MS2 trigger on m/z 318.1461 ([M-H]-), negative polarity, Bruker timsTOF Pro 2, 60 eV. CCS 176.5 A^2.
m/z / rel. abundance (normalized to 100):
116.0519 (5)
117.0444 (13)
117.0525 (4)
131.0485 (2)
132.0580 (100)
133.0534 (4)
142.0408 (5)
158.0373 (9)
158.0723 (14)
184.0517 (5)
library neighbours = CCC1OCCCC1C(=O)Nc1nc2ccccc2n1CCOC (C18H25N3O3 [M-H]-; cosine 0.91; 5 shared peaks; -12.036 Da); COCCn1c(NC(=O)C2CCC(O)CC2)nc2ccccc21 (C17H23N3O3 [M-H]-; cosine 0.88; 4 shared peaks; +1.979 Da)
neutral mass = 319.1532
candidate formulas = C16H21N3O4 (+0.5 ppm), C16H27ClFNS (-0.9 ppm), C11H24F3N3O2S (-2.4 ppm), C19H23ClFN (+9.6 ppm); 30 CHNOPSFCl formulas within 10 ppm
formula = C16H21N3O4
fragments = 158.0723 C9H8N3-, 158.0373 C8H4N3O-, 132.0580 C7H6N3-, 117.0444 C7H5N2-, 116.0519 C8H6N-
smiles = COCCn1c(NC(=O)C2OCCOC2C)nc2ccccc21
